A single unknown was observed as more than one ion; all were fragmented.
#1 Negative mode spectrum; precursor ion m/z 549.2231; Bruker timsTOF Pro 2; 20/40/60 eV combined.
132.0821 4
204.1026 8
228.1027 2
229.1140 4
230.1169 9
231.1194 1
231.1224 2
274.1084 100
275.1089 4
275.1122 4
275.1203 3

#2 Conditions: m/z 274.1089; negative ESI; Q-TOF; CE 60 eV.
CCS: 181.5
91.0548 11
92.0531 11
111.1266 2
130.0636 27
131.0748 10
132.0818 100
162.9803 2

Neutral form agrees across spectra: 275.1152 from 549.2231 as [2M-H]-, 275.1162 from 274.1089 as [M-H]-.
1. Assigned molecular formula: C15H17NO4
2. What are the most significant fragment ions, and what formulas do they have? from the [M-H]- precursor, 132.0818 C9H10N-, 131.0748 C9H9N-, 91.0548 C7H7-
3. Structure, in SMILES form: O=C(Nc1ccc(C2CC2C(=O)O)cc1)C1CCOC1
4. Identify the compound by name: rac-(1R,2R)-2-[4-(oxolane-3-amido)phenyl]cyclopropane-1-carboxylic acid
